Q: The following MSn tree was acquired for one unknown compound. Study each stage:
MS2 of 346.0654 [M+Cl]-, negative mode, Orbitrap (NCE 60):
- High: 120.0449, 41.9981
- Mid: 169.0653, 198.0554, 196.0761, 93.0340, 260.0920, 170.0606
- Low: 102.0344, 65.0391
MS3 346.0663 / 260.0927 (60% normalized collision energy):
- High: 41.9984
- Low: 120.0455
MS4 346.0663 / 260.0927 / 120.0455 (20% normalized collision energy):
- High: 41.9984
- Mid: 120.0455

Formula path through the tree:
C15H15ClF2NO4-, minus CHClF2 gives C14H14NO4-, minus C7H8O3 gives C7H6NO-
Question: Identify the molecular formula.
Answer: C15H15F2NO4
Question: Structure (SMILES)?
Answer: C(NC(=O)c1cccc(C(=O)O)c1)C12OCCCC1C2(F)F
